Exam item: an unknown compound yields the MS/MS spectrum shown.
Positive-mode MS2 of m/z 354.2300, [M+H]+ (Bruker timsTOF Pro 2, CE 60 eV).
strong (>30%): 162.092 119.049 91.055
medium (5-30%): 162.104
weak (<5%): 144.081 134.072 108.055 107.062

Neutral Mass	353.2216
Formula	C20H27N5O
Smiles	CN(C)Cc1ccccc1C(=O)N(C)CC1CCCN1c1cccnn1
